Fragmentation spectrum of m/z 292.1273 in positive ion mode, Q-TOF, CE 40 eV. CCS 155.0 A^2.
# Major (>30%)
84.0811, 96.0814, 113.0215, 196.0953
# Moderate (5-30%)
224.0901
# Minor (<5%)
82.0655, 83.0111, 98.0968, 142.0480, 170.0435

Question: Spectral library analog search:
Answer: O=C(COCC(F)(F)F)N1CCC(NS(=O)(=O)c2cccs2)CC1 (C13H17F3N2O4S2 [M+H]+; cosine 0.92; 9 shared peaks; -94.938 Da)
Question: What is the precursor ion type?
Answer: [M+H]+
Question: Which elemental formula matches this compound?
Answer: C12H16F3N3O2
Question: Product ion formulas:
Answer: 224.0901 C9H13F3NO2+, 196.0953 C8H13F3NO+, 170.0435 C5H7F3NO2+, 113.0215 C3H4F3O+, 98.0968 C6H12N+, 96.0814 C6H10N+, 84.0811 C5H10N+, 82.0655 C5H8N+
Question: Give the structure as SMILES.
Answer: O=C(COCC(F)(F)F)N1CCCC(n2cccn2)C1
